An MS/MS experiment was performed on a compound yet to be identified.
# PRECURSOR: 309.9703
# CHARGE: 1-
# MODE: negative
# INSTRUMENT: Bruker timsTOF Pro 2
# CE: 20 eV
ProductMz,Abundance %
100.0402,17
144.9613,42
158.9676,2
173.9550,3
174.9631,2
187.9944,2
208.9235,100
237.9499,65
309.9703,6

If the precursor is [M-H]-, then M = 309.9703 + 1.0073 = 310.9776 Da.
Of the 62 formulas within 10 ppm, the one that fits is C10H11Cl2NO4S (-3.2 ppm, RDBE 5).
Breaking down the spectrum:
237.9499 C7H6Cl2NO2S-, loss of C3H4O2
208.9235 C6H3Cl2O2S-, loss of C4H7NO2
144.9613 C6H3Cl2-, loss of C4H7NO4S
100.0402 C4H6NO2-, loss of C6H4Cl2O2S
Annotation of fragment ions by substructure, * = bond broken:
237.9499 *N(C)S(=O)(=O)c1ccc(Cl)cc1Cl
208.9235 *S(=O)(=O)c1ccc(Cl)cc1Cl
144.9613 *c1ccc(Cl)cc1Cl
100.0402 *N(C)C(C)C(=O)O
Matched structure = 2-(N-methyl-2,4-dichlorobenzenesulfonamido)propanoic acid, C10H11Cl2NO4S, CC(C(=O)O)N(C)S(=O)(=O)c1ccc(Cl)cc1Cl
